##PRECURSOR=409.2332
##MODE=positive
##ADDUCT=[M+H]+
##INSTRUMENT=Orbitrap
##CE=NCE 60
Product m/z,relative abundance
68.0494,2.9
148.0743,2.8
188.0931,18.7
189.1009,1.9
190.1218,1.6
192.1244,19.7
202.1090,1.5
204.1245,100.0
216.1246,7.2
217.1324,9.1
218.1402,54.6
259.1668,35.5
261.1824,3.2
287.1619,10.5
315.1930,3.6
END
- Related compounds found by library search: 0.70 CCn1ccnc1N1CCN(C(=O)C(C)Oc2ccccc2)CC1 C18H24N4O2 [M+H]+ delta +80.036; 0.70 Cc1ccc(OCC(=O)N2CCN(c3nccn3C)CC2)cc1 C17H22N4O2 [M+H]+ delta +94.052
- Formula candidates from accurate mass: C20H38FO3PS (-1.0 ppm), C23H37O2PS (+1.8 ppm), C20H27F3N6 (+2.4 ppm), C22H28N6O2 (-3.6 ppm), C13H30FN10O2P (-3.8 ppm); 35 CHNOPSFCl formulas within 5 ppm
- Chemical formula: C22H28N6O2
- Groups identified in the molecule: amide; benzene ring; piperazine; pyrimidine
- Molecule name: 1-(4-{3-METHYL-5-PROPYL-[1,2,4]TRIAZOLO[4,3-A]PYRIMIDIN-7-YL}PIPERAZIN-1-YL)-2-PHENOXYPROPAN-1-ONE
- Inferred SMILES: CCCc1cc(N2CCN(C(=O)C(C)Oc3ccccc3)CC2)nc2nnc(C)n12
